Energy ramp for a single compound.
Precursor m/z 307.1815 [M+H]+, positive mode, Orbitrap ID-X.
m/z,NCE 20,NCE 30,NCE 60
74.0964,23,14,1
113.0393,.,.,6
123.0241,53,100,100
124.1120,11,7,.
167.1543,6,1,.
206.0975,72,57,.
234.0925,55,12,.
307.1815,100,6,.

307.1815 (C17H24FN2O2+) dominates at low energy and 123.0241 (C7H4FO+) at high energy.
fragments: 234.0925 C13H13FNO2+, 206.0975 C12H13FNO+, 124.1120 C8H14N+, 123.0241 C7H4FO+, 74.0964 C4H12N+
formula: C17H23FN2O2
smiles: CCCCNC(=O)C1CCN(C(=O)c2ccccc2F)CC1
